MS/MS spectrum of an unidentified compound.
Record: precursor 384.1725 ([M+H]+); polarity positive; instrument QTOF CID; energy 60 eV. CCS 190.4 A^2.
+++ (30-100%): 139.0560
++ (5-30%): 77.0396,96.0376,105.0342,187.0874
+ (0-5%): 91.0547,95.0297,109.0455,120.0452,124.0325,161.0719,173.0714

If [M+H]+ is correct, the neutral compound is 384.1725 - 1.0073 = 383.1652 Da.
formula_candidates=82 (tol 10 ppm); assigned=C21H22FN3O3; error=+1.8 ppm; rdbe=12
Peak-by-peak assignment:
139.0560 C8H8FO+, loss of C13H15N3O2
109.0455 C7H6F+, loss of C14H17N3O3; fluorobenzyl
96.0376 C6H5F+, loss of C15H18N3O3
Each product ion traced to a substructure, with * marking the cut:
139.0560 *Cc1ccc(OC)c(F)c1
109.0455 *Cc1ccc(*)c(F)c1
96.0376 *c1ccc(*)c(F)c1
With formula C21H22FN3O3, the structure that explains the spectrum is COc1ccc(CN(C)C(=O)CCCc2nc3ccccc3c(=O)[nH]2)cc1F.
